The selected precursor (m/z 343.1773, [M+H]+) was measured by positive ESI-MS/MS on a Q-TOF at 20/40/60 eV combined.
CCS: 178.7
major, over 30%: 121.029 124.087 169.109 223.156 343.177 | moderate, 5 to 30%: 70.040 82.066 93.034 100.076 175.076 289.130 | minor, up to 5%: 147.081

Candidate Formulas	C15H23FN4O4 (-0.9 ppm), C18H22N4O3 (+2.4 ppm), C17H27ClN2O3 (-2.9 ppm), C14H30O7S (-3.5 ppm), C15H26N4O3S (-7.4 ppm); 46 CHNOPSFCl formulas within 10 ppm
Formula	C18H22N4O3
Rdbe	10
Smiles	O=C(c1ccccc1OCC1CC1)N1CCC(O)(Cn2ccnn2)C1
Name	1-[2-(cyclopropylmethoxy)benzoyl]-3-[(1H-1,2,3-triazol-1-yl)methyl]pyrrolidin-3-ol
